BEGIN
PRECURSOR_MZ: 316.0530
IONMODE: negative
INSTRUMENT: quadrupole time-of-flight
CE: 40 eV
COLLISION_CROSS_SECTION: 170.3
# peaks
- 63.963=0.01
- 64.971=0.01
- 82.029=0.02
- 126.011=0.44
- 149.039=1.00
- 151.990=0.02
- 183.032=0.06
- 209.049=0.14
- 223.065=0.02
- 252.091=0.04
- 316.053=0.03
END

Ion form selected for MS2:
[M-H]-
What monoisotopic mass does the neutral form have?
317.0601
Parent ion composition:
C12H15ClN3O3S-
Product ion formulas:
252.091 C12H15ClN3O-, 209.049 C10H10ClN2O-, 183.032 C8H8ClN2O-, 149.039 C4H9N2O2S-, 126.011 C6H5ClN-
Suggest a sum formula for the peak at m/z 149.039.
C4H9N2O2S-
In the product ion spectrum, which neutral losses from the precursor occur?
O2S (sulfur dioxide) to 252.091
What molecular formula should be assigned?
C12H16ClN3O3S
Degrees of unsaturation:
6
Groups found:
amide, sulfonamide, benzene ring, aryl chloride
Structure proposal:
CN1CCCN(CC(=O)Nc2cccc(Cl)c2)S1(=O)=O
